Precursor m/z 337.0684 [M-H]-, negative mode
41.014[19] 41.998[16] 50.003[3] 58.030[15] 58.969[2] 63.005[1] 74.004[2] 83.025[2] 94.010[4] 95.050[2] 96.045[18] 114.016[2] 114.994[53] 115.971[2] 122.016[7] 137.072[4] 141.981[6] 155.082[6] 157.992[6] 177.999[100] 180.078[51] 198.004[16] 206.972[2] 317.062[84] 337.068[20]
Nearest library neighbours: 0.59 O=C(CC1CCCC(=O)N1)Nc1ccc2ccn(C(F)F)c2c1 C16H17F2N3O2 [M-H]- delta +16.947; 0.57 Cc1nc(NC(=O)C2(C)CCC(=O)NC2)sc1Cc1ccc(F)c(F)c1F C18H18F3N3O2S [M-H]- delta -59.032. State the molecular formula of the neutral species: C12H14ClF3N4O2. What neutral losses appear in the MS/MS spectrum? FH (hydrogen fluoride) to 317.062. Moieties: amide, lactam, pyrazole, trifluoromethyl, aryl chloride. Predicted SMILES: O=C(CC1CCCC(=O)N1)Nc1nn(CC(F)(F)F)cc1Cl. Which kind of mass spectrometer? Orbitrap ID-X, MSn scans merged into one pseudo-MS2. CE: merged NCE 20/30/40/60.
